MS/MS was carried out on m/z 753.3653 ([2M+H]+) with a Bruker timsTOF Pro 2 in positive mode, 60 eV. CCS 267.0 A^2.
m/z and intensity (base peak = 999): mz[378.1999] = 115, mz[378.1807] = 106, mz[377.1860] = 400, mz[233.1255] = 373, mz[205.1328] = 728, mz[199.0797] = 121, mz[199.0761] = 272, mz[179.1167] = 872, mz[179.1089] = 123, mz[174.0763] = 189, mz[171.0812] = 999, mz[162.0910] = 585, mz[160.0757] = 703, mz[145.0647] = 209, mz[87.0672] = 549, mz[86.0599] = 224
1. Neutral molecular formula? C23H24N2O3
2. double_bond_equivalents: 13
3. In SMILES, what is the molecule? CC(Oc1cccc2ccccc12)C(=O)Nc1ccc(CC(=O)N(C)C)cc1
